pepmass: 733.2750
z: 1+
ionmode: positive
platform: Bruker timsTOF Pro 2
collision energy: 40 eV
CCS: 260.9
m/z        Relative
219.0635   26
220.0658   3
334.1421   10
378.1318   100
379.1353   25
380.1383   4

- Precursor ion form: [2M+Na]+
- Chemical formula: C20H21NO5
- Fragment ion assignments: 378.1318 C20H21NNaO5+, 334.1421 C19H21NNaO3+
- Functional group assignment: carboxylic acid; amide; methoxy; benzene ring
- Candidate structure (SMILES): COc1cccc(OC)c1CC(=O)N1CCc2ccccc2C1C(=O)O
